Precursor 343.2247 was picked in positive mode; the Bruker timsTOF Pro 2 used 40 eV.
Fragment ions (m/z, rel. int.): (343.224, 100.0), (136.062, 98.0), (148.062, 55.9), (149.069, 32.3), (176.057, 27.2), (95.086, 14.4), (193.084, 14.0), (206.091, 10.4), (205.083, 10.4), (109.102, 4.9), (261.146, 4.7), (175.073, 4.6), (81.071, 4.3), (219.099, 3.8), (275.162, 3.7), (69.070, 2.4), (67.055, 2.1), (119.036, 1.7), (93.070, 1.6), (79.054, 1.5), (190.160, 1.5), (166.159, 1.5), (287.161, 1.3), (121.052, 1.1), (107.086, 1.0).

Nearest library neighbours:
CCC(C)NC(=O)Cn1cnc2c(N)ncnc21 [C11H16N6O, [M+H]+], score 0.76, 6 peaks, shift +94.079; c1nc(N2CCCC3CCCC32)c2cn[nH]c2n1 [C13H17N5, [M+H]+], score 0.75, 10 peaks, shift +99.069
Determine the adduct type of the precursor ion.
[M+H]+
What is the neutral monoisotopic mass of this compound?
342.2168
Formula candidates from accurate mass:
C18H26N6O (+1.8 ppm), C10H30N8O3S (+3.7 ppm), C15H32F2N2O2S (+6.3 ppm); 26 CHNOPSFCl formulas within 10 ppm
Chemical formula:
C18H26N6O
Give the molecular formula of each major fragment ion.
193.084 C7H9N6O+; 176.057 C7H6N5O+; 148.062 C6H6N5+; 136.062 C5H6N5+; 95.086 C7H11+
Any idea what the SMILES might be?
CC1(C)C2CCC(CCNC(=O)Cn3cnc4c(N)ncnc43)C1C2
